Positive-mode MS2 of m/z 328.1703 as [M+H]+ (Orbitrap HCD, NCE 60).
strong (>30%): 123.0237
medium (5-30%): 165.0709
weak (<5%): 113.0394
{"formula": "C20H22FNO2", "precursor_ion": "C20H23FNO2+", "smiles": "O=C(CCCN1CCOC(c2ccccc2)C1)c1ccc(F)cc1"}
